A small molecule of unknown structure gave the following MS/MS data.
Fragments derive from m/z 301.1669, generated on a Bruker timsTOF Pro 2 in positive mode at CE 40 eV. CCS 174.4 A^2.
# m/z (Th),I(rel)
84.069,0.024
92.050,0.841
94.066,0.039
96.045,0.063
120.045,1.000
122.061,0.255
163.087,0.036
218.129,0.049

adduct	[M+H]+
formula	C16H20N4O2
name	1-[(3-methyl-1,2-oxazol-5-yl)methyl]-4-(2-methylpyridine-3-carbonyl)piperazine
smiles	Cc1cc(CN2CCN(C(=O)c3cccnc3C)CC2)on1
